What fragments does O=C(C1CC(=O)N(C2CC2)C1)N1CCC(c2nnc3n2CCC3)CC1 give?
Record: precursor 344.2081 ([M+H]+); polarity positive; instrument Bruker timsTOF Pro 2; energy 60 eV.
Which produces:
70.065;8, 82.066;10, 96.081;11, 110.072;20, 136.087;6, 148.088;6, 150.103;7, 176.119;21, 191.129;14, 193.146;100, 219.124;4, 247.156;52
Collision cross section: 173.2
